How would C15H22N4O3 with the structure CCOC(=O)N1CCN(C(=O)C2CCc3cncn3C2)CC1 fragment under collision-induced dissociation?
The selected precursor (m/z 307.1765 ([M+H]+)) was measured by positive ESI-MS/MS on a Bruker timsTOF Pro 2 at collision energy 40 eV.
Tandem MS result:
{"ions": [[235.1560, 100, "C12H19N4O+"], [171.1134, 23, "C8H15N2O2+"], [99.0923, 20, "C5H11N2+"], [121.0768, 19, "C7H9N2+"], [307.1771, 18, "C15H23N4O3+"], [149.0716, 13, "C8H9N2O+"], [279.1461, 10, "C13H19N4O3+"], [143.0822, 9, "C6H11N2O2+"], [113.0717, 7, "C5H9N2O+"], [97.0766, 5, "C5H9N2+"], [94.0657, 4, "C6H8N+"], [87.0927, 4, "C4H11N2+"], [104.0502, 2, "C7H6N+"], [70.0663, 2, "C4H8N+"]]}
CCS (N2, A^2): 177.1
